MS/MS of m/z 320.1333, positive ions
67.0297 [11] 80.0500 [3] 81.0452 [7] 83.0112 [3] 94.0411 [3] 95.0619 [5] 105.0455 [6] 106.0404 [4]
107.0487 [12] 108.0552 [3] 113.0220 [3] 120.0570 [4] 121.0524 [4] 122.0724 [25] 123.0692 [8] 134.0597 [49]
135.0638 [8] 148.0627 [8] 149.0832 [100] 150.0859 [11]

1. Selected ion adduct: [M+H]+
2. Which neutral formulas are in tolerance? C12H16F3N5O2 (+1.3 ppm), C14H22FNO4S (+2.1 ppm), C17H19ClFN3 (+2.7 ppm); 40 CHNOPSFCl formulas within 10 ppm
3. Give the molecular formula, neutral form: C12H16F3N5O2
4. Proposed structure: CCc1nn(C)c2[nH]nc(NC(=O)CCOCC(F)(F)F)c12
5. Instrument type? Bruker timsTOF Pro 2
6. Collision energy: 60 eV
7. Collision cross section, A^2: 170.3
